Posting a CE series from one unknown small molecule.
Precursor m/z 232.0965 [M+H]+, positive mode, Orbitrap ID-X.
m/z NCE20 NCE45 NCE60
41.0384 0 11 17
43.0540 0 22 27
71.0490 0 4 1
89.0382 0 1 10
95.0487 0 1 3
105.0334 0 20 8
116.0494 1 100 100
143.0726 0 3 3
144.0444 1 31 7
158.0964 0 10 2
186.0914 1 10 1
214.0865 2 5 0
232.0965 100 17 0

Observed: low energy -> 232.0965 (C13H14NO3+) base peak; high energy -> 116.0494 (C8H6N+) base peak.
Which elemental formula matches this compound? C13H13NO3
In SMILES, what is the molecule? c1ccccc1-c1nc(C(=O)O)c(C(C)C)o1
